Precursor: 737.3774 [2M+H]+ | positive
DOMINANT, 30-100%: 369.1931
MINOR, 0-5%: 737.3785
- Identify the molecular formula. C20H24N4O3
- Fragment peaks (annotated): 369.1931 C20H25N4O3+
- Instrument: Bruker timsTOF Pro 2
- CE: 20 eV
- Collision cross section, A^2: 266.7
